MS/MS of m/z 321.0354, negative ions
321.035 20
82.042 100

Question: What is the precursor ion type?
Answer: [M-H]-
Question: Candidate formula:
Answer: C13H15BrN4O
Question: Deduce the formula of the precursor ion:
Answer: C13H14BrN4O-
Question: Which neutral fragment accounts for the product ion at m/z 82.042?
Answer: C10H10BrNO
Question: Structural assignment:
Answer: Cc1c(Br)cccc1C(=O)NCCn1cnnc1C
Question: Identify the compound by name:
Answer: 3-bromo-2-methyl-N-[2-(3-methyl-4H-1,2,4-triazol-4-yl)ethyl]benzamide
Question: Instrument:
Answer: Bruker timsTOF Pro 2
Question: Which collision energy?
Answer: 20 eV
Question: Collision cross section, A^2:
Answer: 168.8
